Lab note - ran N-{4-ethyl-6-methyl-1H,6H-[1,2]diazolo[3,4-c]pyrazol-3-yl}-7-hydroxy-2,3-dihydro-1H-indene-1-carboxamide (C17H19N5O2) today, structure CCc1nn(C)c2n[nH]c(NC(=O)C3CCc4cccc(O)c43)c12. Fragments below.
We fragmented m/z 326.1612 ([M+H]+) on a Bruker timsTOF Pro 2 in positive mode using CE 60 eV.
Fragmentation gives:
- high (>30%): 105.0703, 133.0653
- mid (5-30%): 77.0396, 79.0551, 103.0547, 115.0547, 134.0617, 149.0828
Collision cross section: 180.1
